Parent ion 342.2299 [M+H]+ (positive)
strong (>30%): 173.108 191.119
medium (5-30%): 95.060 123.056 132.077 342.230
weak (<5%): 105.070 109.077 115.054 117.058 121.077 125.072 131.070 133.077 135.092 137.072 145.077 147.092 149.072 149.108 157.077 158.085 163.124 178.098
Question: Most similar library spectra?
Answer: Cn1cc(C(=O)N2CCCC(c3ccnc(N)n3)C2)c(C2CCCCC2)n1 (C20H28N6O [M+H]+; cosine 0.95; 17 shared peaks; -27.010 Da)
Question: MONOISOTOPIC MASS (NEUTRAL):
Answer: 341.2216
Question: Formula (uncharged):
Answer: C19H27N5O
Question: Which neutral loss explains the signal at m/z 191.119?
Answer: C8H13N3
Question: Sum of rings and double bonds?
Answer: 9
Question: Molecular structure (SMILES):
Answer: Cn1cc(C(=O)N2CCCC(n3cccn3)C2)c(C2CCCCC2)n1
Question: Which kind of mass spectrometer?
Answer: Bruker timsTOF Pro 2
Question: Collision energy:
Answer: stepped 20/40/60 eV
Question: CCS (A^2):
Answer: 183.9
